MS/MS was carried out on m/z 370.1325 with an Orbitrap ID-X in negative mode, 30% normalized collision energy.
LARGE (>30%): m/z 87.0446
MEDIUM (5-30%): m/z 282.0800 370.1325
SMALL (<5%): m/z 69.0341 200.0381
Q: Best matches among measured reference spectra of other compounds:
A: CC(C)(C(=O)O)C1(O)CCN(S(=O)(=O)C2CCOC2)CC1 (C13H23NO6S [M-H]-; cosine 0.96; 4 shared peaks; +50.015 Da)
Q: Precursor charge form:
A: [M-H]-
Q: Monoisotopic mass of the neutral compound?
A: 371.1403
Q: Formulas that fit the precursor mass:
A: C15H27F2NO3S2 (-0.7 ppm), C17H25NO6S (-1.3 ppm), C10H22FN7O5S (+2.9 ppm), C10H25N7O4S2 (-3.1 ppm), C14H22F4N3O2P (+3.2 ppm); 37 CHNOPSFCl formulas within 5 ppm
Q: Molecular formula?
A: C17H25NO6S
Q: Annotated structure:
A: COCc1cccc(S(=O)(=O)N2CCC(O)(C(C)(C)C(=O)O)CC2)c1
Q: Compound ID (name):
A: 2-{4-hydroxy-1-[3-(methoxymethyl)benzenesulfonyl]piperidin-4-yl}-2-methylpropanoic acid
